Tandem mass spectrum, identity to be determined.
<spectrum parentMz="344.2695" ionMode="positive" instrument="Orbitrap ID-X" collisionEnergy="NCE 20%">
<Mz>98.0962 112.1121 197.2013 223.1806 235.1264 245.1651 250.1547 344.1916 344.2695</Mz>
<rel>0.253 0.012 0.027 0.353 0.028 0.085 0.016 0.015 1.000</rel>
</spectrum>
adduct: [M+H]+
neutral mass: 343.2624
precursor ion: C21H34N3O+
fragments: 245.1651 C15H21N2O+; 223.1806 C13H23N2O+; 98.0962 C6H12N+
formula: C21H33N3O
rdbe: 7
groups: tertiary amine; urea; benzene ring; piperidine
smiles: Cc1cccc(NC(=O)N2CCC(CN3CCCC(C)C3)CC2)c1C
name: N-(2,3-dimethylphenyl)-4-[(3-methylpiperidin-1-yl)methyl]piperidine-1-carboxamide
